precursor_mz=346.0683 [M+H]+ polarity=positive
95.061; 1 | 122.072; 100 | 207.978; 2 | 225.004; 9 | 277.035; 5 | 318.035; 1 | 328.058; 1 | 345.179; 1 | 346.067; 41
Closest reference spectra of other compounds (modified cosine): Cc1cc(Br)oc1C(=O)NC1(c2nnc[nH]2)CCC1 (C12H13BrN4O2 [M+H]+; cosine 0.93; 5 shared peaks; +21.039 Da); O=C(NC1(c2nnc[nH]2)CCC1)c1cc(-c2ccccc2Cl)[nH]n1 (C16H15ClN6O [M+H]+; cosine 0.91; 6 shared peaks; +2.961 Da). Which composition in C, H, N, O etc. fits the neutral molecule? C13H11ClF3N5O. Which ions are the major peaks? 277.035 C11H9ClF3N2O+; 225.004 C7H5ClF3N2O+. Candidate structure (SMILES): O=C(NC1(c2nnc[nH]2)CCC1)c1ncc(C(F)(F)F)cc1Cl. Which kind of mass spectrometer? Bruker timsTOF Pro 2. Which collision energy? 20 eV. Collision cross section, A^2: 177.7.
